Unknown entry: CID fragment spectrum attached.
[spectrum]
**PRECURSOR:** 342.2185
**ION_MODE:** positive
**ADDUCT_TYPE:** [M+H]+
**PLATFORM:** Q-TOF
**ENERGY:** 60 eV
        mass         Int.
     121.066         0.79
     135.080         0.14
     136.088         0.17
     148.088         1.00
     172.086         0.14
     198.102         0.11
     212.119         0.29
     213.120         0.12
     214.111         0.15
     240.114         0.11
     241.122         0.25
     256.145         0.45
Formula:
C20H27N3O2
Which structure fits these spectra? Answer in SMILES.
COc1ccc(Cc2c(C)nc(NCCC3(O)CCC3)nc2C)cc1
